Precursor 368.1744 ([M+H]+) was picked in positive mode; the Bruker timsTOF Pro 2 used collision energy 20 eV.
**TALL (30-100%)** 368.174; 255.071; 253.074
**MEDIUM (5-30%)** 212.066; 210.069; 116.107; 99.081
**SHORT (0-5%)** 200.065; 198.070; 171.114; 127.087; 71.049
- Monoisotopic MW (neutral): 367.1663
- Elemental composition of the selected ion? C18H27ClN3O3+
- Main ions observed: 253.074 C12H14ClN2O2+, 210.069 C11H13ClNO+, 116.107 C6H14NO+
- Interpret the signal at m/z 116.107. C6H14NO+
- Neutral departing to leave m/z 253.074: C6H13NO
- What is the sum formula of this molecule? C18H26ClN3O3
- how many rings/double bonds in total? 7
- Which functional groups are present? aniline nitrogen; urea; benzene ring; morpholine; aryl chloride
- Compound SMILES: CCOC1(C)CC1NC(=O)NCc1cc(Cl)ccc1N1CCOCC1
